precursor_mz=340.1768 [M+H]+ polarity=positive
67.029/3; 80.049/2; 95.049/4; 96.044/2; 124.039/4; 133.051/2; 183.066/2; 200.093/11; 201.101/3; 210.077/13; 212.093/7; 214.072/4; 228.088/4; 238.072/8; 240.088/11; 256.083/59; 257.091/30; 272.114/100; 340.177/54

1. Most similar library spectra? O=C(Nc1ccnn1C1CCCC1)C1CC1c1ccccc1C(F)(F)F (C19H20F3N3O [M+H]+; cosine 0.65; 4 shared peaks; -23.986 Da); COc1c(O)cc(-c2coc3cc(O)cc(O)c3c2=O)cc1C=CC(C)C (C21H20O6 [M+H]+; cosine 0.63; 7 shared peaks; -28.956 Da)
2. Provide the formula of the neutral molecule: C18H21N5O2
3. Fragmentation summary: 272.114 C13H14N5O2+; 257.091 C12H11N5O2+; 256.083 C12H10N5O2+
4. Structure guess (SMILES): COc1ccc(Nc2ncnc3c2ncn3C)cc1OC1CCCC1
5. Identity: N-[3-(cyclopentyloxy)-4-methoxyphenyl]-9-methyl-9H-purin-6-amine
6. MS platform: Orbitrap ID-X, MSn scans merged into one pseudo-MS2
7. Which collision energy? NCE 20/30/40/60 merged
